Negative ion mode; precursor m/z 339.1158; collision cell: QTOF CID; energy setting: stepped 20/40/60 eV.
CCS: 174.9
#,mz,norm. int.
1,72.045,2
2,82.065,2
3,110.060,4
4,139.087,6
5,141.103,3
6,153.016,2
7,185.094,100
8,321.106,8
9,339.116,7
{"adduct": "[M-H]-", "formula": "C16H18F2N2O4", "groups": "carboxylic acid, amide, benzene ring, piperidine, aryl fluoride", "smiles": "CNC(=O)C1CCC(C(=O)O)N(C(=O)Cc2cccc(F)c2F)C1"}
